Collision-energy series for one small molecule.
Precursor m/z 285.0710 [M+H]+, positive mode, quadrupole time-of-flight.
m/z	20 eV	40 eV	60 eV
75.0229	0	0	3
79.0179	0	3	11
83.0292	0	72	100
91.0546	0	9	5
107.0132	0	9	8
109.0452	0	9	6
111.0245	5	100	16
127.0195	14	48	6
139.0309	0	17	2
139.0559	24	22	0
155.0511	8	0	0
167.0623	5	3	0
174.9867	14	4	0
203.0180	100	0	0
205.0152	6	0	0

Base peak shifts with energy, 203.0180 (C8H8FO3S+) first, then 83.0292 (C5H4F+) at the top of the ramp.
Write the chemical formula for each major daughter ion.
203.0180 C8H8FO3S+, 174.9867 C6H4FO3S+, 139.0559 C8H8FO+, 111.0245 C6H4FO+, 83.0292 C5H4F+
Chemical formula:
C12H13FN2O3S
Give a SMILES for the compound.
CCOc1cc(S(=O)(=O)n2ccc(C)n2)ccc1F
